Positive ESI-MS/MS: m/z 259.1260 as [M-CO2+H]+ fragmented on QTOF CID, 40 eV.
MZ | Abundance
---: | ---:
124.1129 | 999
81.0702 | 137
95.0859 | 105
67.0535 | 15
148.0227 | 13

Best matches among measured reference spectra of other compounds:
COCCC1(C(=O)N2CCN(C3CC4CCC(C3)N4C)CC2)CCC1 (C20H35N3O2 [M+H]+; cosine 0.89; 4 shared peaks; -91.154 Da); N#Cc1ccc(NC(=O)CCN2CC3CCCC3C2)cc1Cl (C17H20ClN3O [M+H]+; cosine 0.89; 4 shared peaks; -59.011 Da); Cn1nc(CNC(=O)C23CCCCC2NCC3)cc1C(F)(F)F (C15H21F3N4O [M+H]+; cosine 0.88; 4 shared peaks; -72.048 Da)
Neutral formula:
C16H18N2O2S
Peak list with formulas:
124.1129 C8H14N+; 95.0859 C7H11+; 81.0702 C6H9+
Annotated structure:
O=C(O)C1C2CCCC2CN1Cc1nc2ccccc2s1
